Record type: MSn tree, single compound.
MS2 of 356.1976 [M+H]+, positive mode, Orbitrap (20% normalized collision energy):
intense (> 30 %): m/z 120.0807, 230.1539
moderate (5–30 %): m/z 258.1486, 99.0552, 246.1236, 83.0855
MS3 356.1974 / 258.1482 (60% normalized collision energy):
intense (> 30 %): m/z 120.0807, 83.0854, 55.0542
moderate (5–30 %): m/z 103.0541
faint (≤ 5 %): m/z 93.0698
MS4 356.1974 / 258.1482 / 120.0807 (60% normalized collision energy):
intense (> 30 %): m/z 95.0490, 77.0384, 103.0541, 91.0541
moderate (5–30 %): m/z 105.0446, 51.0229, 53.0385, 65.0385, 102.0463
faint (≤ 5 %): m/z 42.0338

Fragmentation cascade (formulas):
C20H26N3O3+, minus C4H6N2O gives C16H20NO2+, minus C8H10O2 gives C8H10N+
Question: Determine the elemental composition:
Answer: C20H25N3O3
Question: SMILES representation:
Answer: C1CCCCC1C(=O)NC(Cc1ccccc1)C(=O)Nc1cc(C)on1
